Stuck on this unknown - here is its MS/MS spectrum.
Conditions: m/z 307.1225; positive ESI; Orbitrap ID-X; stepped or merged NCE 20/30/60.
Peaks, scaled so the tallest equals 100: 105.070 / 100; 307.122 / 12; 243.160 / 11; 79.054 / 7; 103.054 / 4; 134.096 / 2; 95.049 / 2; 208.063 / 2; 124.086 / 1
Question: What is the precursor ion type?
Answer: [M+H]+
Question: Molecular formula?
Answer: C14H18N4O2S
Question: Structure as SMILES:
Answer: Cc1cccc(CS(=O)(=O)N2CC(Cn3ccnn3)C2)c1
